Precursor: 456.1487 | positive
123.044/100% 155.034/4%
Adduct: [M+NH4]+
Neutral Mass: 438.1162
Candidate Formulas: C19H23ClF4N2OS (-1.6 ppm), C20H22O11 (-3.1 ppm), C18H20F5N2O3P (+3.9 ppm), C17H22F3N2O6P (-4.3 ppm); 141 CHNOPSFCl formulas within 5 ppm
Formula: C20H22O11
Fragments: 155.034 C7H7O4+, 123.044 C7H7O2+
Class: Organooxygen compounds / Carbohydrates and carbohydrate conjugates
Smiles: O=C(OCc1ccc(OC2OC(CO)C(O)C(O)C2O)c(O)c1)c1ccc(O)c(O)c1
Name: Oreganol
Instrument: Orbitrap ID-X
Collision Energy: NCE 15%
